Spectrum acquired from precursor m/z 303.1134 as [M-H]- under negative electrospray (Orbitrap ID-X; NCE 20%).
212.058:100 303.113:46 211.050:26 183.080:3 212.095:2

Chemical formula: C19H16N2O2. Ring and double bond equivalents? 13. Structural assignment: O=C(Nc1cccnc1)c1ccc(OCc2ccccc2)cc1.
